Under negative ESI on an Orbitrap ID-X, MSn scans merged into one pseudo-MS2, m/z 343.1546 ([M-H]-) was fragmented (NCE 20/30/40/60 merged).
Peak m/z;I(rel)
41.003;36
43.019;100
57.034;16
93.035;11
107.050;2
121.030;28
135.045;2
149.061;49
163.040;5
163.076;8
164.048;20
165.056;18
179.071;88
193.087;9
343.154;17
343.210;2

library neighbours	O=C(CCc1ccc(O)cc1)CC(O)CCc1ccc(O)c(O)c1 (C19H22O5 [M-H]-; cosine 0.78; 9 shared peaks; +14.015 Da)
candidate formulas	C20H24O5 (-1.4 ppm), C9H26ClN8O2P (+4.0 ppm), C14H30Cl2N2O3 (-4.3 ppm), C17H25FO6 (-4.8 ppm); 28 CHNOPSFCl formulas within 5 ppm
formula	C20H24O5
fragments	179.071 C10H11O3-; 149.061 C9H9O2-; 43.019 C2H3O-
